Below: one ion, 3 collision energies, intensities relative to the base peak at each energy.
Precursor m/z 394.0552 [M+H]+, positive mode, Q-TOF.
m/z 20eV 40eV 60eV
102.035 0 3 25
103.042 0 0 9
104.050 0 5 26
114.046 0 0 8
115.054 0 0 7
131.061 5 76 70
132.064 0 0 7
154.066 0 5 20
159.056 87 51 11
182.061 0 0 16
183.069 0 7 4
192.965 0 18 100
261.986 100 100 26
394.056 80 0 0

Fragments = 261.986 C12H9BrNO+, 182.061 C12H8NO+, 159.056 C9H7N2O+, 154.066 C11H8N+, 131.061 C8H7N2+, 104.050 C7H6N+, 102.035 C7H4N+
Formula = C20H16BrN3O
Smiles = C(#N)c1cccc(N(C)C(=O)c2ccc(-c3ccccc3Br)n2C)c1
